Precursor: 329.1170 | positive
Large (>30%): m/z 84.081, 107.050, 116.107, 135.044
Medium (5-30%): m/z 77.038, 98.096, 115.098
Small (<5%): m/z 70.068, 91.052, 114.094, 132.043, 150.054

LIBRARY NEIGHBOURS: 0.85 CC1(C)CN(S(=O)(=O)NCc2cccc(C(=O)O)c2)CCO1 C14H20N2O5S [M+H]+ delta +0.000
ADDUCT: [M+H]+
NEUTRAL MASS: 328.1093
CANDIDATE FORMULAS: C22H16O3 (-0.7 ppm), C14H20N2O5S (+1.3 ppm), C16H17N4O2P (+2.5 ppm), C12H22FO7P (+3.1 ppm); 66 CHNOPSFCl formulas within 10 ppm
FORMULA: C14H20N2O5S
FRAGMENTS: 135.044 C8H7O2+, 132.043 C8H6NO+, 116.107 C6H14NO+, 115.098 C6H13NO+, 107.050 C7H7O+, 98.096 C6H12N+, 84.081 C5H10N+, 77.038 C6H5+
GROUPS: carboxylic acid; sulfonamide; benzene ring; morpholine
SMILES: CC1(C)CN(S(=O)(=O)NCc2ccc(C(=O)O)cc2)CCO1
NAME: 4-({[(2,2-dimethylmorpholin-4-yl)sulfonyl]amino}methyl)benzoic acid
INSTRUMENT: Bruker timsTOF Pro 2
COLLISION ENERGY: 40 eV
CCS: 170.6
